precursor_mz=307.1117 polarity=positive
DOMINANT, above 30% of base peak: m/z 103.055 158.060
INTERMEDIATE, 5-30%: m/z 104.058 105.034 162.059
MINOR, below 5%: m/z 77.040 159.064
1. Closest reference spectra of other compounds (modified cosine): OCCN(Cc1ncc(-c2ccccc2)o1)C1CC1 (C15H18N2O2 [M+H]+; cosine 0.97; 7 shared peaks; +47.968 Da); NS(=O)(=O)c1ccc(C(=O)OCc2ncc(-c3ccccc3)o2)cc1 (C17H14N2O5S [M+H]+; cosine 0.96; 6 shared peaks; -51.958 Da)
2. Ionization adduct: [M+H]+
3. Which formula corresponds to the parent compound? C15H18N2O3S
4. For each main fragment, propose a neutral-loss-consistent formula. 162.059 C6H12NO2S+; 158.060 C10H8NO+; 77.040 C6H5+
5. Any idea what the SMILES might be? CN(Cc1ncc(-c2ccccc2)o1)C1CCS(=O)(=O)C1
6. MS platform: Bruker timsTOF Pro 2
7. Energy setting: 40 eV
8. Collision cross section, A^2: 171.1
